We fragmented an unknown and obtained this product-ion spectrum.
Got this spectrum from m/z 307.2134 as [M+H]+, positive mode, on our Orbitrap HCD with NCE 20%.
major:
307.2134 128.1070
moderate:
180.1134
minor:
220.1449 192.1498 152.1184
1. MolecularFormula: C16H26N4O2
2. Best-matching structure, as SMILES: CC(C)(C(=O)Nc1cc(C2CCCC2)[nH]n1)N1CCOCC1
